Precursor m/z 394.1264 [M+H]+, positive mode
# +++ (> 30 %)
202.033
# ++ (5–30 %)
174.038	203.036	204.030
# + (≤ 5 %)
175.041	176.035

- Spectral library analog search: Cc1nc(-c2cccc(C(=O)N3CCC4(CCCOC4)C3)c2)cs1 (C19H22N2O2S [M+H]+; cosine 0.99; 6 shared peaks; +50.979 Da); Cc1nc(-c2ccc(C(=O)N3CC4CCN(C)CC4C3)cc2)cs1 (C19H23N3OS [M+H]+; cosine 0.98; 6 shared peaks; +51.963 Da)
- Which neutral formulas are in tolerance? C18H23N3O3S2 (+2.6 ppm), C16H20N5O5P (-2.8 ppm), C15H28Cl2F2NO2P (-2.9 ppm), C13H27ClF2N3O2PS (-6.9 ppm), C12H20ClN7O6 (+7.0 ppm); 140 CHNOPSFCl formulas within 10 ppm
- Best-fit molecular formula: C18H23N3O3S2
- What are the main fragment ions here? 202.033 C11H8NOS+, 174.038 C10H8NS+
- Product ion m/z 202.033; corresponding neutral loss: C7H16N2O2S
- Structure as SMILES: Cc1nc(-c2cccc(C(=O)N3CCC(CNS(C)(=O)=O)CC3)c2)cs1
- MS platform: Bruker timsTOF Pro 2
- CE: 40 eV
- CCS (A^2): 185.8
